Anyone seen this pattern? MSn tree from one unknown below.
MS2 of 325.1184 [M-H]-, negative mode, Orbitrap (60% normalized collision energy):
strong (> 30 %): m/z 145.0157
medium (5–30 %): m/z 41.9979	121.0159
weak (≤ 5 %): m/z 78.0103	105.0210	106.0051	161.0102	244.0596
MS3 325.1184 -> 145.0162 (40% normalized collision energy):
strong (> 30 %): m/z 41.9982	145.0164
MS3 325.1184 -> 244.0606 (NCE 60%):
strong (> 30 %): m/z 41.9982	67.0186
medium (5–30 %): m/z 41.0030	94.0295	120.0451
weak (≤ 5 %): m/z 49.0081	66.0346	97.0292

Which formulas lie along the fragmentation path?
C18H17N2O4- -(C10H14NO2)-> C8H3NO2-
Formula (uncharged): C18H18N2O4. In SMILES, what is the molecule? CC(C)CNC(=O)c1ccc2c(c1)C(=O)N(Cc1ccco1)C2=O.
